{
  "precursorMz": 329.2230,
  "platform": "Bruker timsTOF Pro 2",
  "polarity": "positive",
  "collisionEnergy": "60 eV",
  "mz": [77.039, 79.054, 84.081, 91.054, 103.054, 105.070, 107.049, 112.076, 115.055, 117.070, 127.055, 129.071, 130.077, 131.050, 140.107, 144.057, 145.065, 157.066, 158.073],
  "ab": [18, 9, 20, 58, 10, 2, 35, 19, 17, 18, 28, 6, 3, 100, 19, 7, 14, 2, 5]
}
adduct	[M+H]+
formula	C20H28N2O2
smiles	O=C1CCCCN1CCCNC1CC2(CCC2)Oc2ccccc21
